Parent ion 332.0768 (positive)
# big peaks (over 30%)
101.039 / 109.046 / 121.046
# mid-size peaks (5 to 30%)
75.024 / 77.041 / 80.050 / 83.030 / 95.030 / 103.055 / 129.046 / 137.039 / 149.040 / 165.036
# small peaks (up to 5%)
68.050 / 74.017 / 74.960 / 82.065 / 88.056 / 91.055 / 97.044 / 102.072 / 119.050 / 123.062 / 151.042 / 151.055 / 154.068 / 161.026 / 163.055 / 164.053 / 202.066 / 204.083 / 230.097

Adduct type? [M+H]+
Calculate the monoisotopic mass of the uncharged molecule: 331.0690
What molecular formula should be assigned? C14H15F2NO4S
Fragment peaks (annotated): 149.040 C9H6FO+; 103.055 C8H7+; 101.039 C5H6FO+
Structural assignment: Cc1c(S(=O)(=O)N2CC(F)CC2CO)oc2ccc(F)cc12
Instrument: Bruker timsTOF Pro 2
Collision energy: 60 eV
Collision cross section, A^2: 167.3
